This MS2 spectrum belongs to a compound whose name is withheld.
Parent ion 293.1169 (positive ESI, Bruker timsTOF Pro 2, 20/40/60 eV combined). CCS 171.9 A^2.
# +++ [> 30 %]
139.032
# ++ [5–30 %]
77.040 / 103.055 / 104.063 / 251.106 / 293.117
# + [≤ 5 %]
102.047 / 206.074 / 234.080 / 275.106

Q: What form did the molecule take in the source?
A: [M+H]+
Q: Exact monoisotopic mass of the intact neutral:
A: 292.1091
Q: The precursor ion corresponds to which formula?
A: C14H18ClN4O+
Q: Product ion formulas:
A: 251.106 C12H16ClN4+; 139.032 C8H8Cl+; 103.055 C8H7+
Q: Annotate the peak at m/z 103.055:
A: C8H7+
Q: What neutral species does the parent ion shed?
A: C2H2O (ketene) to 251.106
Q: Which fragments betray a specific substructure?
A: 77.040 = phenyl
Q: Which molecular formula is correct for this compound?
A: C14H17ClN4O
Q: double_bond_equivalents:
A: 8
Q: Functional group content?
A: amide; benzene ring; aryl chloride
Q: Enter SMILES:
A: CC(=O)NCCc1cn(Cc2ccc(Cl)c(C)c2)nn1
